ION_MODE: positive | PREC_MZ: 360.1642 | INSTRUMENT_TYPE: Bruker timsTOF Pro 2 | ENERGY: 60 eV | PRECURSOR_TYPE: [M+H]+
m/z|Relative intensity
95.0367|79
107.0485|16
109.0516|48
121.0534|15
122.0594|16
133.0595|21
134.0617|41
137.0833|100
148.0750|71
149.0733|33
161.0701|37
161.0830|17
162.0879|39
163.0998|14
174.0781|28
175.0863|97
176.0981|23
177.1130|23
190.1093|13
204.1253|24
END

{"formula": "C18H19F2N5O", "smiles": "CCCc1cc(N2CCOC(c3ccc(F)cc3F)C2)n2ncnc2n1"}
